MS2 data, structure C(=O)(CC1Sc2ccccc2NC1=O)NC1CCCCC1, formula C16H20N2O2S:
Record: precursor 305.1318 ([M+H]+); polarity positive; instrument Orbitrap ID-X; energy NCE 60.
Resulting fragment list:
55.054:4[C4H7+] 83.085:7[C6H11+] 100.112:4[C6H14N+] 136.021:50[C7H6NS+] 150.037:7[C8H8NS+] 164.016:100[C8H6NOS+] 178.032:3[C9H8NOS+] 188.016:11[C10H6NOS+]
